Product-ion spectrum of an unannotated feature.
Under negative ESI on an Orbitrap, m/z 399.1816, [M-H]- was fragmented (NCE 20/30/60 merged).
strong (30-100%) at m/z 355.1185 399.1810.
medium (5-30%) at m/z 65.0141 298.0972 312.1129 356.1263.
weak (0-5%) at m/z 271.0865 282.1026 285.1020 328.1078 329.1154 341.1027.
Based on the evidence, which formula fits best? C24H24N4O2. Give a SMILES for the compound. Cc1[nH]nc2c1C(c1cc(CO)cc(-c3ccccc3)c1)(C(C)C)C(C#N)=C(N)O2. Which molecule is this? SHIN1.
